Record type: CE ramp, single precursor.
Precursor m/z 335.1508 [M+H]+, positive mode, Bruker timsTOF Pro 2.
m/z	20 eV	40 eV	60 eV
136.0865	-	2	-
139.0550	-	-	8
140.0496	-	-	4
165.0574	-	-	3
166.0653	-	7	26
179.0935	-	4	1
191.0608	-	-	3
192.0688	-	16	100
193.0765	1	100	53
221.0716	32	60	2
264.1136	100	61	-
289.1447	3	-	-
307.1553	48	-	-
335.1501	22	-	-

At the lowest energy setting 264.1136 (C16H14N3O+) is the base peak; at the highest, 192.0688 (C13H8N2+) is.
Question: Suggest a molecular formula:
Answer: C19H18N4O2
Question: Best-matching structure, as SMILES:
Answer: CC1C(=O)NCCN1C(=O)c1cccc(Nc2ccc(C#N)cc2)c1
